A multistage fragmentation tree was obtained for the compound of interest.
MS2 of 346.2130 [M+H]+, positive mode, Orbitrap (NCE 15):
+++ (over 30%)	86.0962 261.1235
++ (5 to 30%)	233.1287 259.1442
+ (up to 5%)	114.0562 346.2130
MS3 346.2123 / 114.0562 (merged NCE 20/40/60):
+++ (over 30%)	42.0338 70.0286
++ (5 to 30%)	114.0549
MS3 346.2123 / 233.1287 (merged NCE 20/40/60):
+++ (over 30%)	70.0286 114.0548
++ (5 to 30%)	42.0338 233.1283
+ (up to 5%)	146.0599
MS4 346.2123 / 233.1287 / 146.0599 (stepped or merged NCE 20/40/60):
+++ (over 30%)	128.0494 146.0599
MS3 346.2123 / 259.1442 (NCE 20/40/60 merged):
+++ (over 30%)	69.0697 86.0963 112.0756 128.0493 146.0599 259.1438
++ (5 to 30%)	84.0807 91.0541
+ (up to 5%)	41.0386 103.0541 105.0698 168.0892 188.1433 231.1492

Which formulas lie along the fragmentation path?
C19H28N3O3+, minus C6H11NO gives C13H17N2O2+, minus C4H9NO gives C9H8NO+
C19H28N3O3+, minus C4H9NO gives C15H19N2O2+
- Predicted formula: C19H27N3O3
- Can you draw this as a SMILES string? c1(CC(NC(=O)N2CCOCC2)C(=O)N2CCCCC2)ccccc1
